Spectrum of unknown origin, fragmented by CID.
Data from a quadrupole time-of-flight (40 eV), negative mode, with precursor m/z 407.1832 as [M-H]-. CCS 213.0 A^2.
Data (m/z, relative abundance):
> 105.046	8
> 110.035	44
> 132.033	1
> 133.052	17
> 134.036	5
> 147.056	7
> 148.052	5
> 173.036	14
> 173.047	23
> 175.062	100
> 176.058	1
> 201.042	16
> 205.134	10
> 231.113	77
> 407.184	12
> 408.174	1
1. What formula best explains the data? C21H24N6O3
2. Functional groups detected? amide; benzene ring; pyrazole
3. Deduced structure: Cc1ccc(NC(=O)C(C)(C)C)cc1NC(=O)c1cnn(-c2ccc(=O)[nH]n2)c1C
